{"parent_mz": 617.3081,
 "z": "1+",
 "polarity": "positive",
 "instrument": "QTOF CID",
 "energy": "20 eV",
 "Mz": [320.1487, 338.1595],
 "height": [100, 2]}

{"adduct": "[2M+Na]+", "formula": "C16H19N5O"}
